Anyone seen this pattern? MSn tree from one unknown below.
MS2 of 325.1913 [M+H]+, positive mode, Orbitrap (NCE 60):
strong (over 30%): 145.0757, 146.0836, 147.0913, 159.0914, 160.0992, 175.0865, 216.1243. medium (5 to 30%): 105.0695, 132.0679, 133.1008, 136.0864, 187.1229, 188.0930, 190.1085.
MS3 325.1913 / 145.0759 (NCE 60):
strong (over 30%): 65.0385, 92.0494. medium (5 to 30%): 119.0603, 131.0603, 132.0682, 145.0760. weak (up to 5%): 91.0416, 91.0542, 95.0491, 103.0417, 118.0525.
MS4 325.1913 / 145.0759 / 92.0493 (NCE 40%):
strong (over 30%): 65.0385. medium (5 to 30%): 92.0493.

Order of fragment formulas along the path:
C20H25N2O2+, minus C11H16O2 gives C9H9N2+, minus C3H3N gives C6H6N+
Question: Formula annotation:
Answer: C20H24N2O2
Question: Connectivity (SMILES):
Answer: CCc1nc2ccccc2n1CC(O)COc1ccc(C)c(C)c1
